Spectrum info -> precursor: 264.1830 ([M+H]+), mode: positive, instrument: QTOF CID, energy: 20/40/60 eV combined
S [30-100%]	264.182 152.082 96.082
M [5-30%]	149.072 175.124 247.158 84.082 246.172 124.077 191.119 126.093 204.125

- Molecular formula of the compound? C13H21N5O
- Proposed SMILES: C(C)c1c(C(=O)N2CC3CCC3(N)C2)nnn1CC
